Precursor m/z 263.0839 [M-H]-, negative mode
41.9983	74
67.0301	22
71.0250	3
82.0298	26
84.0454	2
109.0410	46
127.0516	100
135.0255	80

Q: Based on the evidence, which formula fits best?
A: C13H13FN2O3
Q: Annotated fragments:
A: 135.0255 C8H4FO-; 127.0516 C5H7N2O2-; 109.0410 C5H5N2O-; 82.0298 C4H4NO-; 71.0250 C2H3N2O-; 67.0301 C3H3N2-; 41.9983 CNO-
Q: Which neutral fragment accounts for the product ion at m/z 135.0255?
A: C5H8N2O2
Q: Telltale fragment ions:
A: 41.9983 = cyanate
Q: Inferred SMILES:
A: O=C1CCC(NC(=O)Cc2ccc(F)cc2)C(=O)N1
Q: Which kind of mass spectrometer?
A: Orbitrap ID-X
Q: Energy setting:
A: NCE 60
